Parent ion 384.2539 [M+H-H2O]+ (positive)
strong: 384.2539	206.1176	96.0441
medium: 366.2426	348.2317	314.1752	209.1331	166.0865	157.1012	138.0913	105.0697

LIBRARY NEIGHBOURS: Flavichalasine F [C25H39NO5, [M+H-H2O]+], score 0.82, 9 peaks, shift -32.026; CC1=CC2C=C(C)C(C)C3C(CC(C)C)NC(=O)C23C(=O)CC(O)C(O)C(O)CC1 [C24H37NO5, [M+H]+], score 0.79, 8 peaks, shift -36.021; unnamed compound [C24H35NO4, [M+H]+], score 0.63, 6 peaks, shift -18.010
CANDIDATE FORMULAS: C21H36FNO5 (-1.4 ppm), C24H35NO4 (+1.4 ppm), C17H32F5N5 (-1.5 ppm), C14H33F2N7O4 (+2.4 ppm), C19H36ClN5O2 (+3.6 ppm); 18 CHNOPSFCl formulas within 5 ppm
FORMULA: C24H35NO4
CLASS: Alkaloids and derivatives > Cytochalasans > Aspochalasins
NP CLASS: Alkaloids > Pseudoalkaloids > Cytochalasan alkaloids
SMILES: CC1=CC2C=C(C)C(C)C3C(CC(C)C)NC(=O)C23C(=O)C=CC(O)C(O)CC1
NAME: Aspochalasin D
INSTRUMENT: Orbitrap ID-X
COLLISION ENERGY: merged NCE 20/30/60
